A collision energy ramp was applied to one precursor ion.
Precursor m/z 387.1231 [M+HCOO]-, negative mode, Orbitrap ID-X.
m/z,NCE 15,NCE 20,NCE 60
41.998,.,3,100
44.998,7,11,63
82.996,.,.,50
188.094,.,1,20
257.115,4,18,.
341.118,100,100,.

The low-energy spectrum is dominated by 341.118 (C16H17N6OS-), the high-energy spectrum by 41.998 (CNO-).
Q: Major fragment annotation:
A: 341.118 C16H17N6OS-, 257.115 C12H13N6O-, 188.094 C9H10N5-, 82.996 C4H3S-, 41.998 CNO-
Q: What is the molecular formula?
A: C16H18N6OS
Q: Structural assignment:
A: Cc1cc(C)n(-c2ccc(NCCNC(=O)c3cccs3)nn2)n1
